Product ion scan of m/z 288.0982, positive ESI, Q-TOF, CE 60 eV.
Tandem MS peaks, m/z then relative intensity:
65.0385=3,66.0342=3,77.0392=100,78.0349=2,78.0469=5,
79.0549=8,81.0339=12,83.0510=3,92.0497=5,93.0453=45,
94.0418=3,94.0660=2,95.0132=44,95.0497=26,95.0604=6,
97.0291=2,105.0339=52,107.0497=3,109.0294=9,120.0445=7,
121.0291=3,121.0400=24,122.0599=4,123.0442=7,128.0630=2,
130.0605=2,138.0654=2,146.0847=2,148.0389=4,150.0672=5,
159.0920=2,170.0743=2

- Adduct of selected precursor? [M+H]+
- Give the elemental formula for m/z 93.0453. C5H5N2+
- If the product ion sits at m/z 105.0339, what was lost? C7H9N3O3
- MolecularFormula: C14H13N3O4
- Which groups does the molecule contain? carboxylic acid; amide; furan
- Elucidated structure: Cc1ccc(C(=O)N2CCc3occc3C2C(=O)O)nn1
